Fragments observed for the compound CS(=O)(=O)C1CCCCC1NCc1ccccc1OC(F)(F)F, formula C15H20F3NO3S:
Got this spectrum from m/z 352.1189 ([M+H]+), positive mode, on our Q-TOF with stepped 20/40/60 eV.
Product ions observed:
+++ (over 30%): 109.0453 175.0369 352.1198
++ (5 to 30%): 83.0298
CCS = 170.1
